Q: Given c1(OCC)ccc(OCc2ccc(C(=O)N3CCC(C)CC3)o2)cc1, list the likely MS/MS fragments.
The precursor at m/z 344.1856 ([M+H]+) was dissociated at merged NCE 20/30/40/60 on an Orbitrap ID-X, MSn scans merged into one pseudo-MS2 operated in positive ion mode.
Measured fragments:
207.125 Th / 100 C12H17NO2+;
81.033 Th / 91 C5H5O+;
52.031 Th / 72 C4H4+;
108.020 Th / 49 C6H4O2+;
206.118 Th / 47 C12H16NO2+;
178.123 Th / 43 C11H16NO+;
53.039 Th / 32 C4H5+;
80.026 Th / 28 C5H4O+;
55.054 Th / 21 C4H7+;
51.023 Th / 15 C4H3+;
98.096 Th / 12 C6H12N+;
50.015 Th / 11 C4H2+;
344.183 Th / 9;
108.044 Th / 8 C6H6NO+;
56.049 Th / 8 C3H6N+
